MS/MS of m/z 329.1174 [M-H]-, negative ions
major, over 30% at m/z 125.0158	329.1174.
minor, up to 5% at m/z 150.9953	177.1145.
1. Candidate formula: C17H19ClN4O
2. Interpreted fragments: 125.0158 C7H6Cl-
3. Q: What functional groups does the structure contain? amide; benzene ring; piperidine; pyrimidine; aryl chloride
4. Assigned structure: O=C(Cc1ccc(Cl)cc1)Nc1cnc(N2CCCCC2)nc1
5. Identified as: 2-(4-CHLOROPHENYL)-N-[2-(PIPERIDIN-1-YL)PYRIMIDIN-5-YL]ACETAMIDE
6. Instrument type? Orbitrap ID-X
7. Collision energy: merged NCE 20/30/60
